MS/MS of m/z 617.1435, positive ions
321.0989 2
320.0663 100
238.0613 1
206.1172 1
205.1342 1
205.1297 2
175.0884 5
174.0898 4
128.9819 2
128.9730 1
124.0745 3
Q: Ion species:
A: [2M+Na]+
Q: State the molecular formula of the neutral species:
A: C14H16ClNO4
Q: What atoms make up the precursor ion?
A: C28H32Cl2N2NaO8+
Q: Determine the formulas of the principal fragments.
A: 174.0898 C9H13NNaO+
Q: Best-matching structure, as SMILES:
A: O=C(OC)C1(N(C(=O)c2ccc(Cl)o2)C2CC2)CCC1
Q: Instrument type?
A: Bruker timsTOF Pro 2
Q: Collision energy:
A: 60 eV
Q: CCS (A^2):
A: 237.6
